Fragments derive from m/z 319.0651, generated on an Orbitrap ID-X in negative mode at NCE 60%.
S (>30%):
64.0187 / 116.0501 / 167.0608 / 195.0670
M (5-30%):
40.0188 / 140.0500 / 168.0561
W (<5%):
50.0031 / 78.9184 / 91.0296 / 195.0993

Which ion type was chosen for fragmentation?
[M-H]-
Formula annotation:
C17H12N4OS
Give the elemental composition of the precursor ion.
C17H11N4OS-
Identify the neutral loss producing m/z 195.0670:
C6H4OS
Structure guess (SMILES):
Oc1ccc(Sc2ccc3nnc(-c4ccccc4)n3n2)cc1
